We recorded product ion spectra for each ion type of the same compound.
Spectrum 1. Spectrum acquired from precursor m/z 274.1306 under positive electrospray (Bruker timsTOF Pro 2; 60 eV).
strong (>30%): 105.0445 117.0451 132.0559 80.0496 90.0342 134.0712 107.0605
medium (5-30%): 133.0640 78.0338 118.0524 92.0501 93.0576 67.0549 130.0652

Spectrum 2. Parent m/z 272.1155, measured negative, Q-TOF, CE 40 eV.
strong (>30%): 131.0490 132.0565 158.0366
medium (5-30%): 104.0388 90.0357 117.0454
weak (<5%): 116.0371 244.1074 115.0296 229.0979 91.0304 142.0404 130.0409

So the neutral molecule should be 273.1233 from 274.1306 as [M+H]+, 273.1228 from 272.1155 as [M-H]-.
{"formula": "C13H15N5O2", "fragments": "from the [M-H]- precursor, 131.0490 C9H7O-; 90.0357 C6H4N-", "smiles": "O=C(Nc1cccc(-n2cnnn2)c1)C1CCOCC1"}
